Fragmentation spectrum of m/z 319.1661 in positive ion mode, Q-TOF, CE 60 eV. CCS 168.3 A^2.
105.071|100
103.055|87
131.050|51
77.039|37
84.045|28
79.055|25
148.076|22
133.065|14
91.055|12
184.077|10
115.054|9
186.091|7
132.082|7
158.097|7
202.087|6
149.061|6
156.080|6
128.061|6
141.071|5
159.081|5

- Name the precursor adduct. [M+H]+
- Empirical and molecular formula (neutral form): C17H22N2O4
- Fragment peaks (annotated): 131.050 C9H7O+; 105.071 C8H9+; 103.055 C8H7+; 84.045 C4H6NO+; 77.039 C6H5+
- How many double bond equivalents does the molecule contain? 8
- Deduced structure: CC(C)N1CC(C(=O)NCCc2cccc(C(=O)O)c2)CC1=O
